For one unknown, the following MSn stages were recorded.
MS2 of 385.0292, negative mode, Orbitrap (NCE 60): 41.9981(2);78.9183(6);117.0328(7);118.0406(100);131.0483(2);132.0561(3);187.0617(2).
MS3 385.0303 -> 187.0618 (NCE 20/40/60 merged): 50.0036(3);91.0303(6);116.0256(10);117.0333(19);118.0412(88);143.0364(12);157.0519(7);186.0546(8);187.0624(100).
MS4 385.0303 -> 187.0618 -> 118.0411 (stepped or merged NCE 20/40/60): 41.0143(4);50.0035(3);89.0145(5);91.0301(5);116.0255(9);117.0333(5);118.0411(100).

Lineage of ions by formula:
C17H14BrN4O2- -(C8H7BrO)-> C9H7N4O- -(C3H3NO)-> C6H4N3-
adduct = [M-H]-
formula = C17H15BrN4O2
smiles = c12nc[nH]c1ccc(C(=O)N1CCOC(c3ccc(Br)cc3)C1)n2
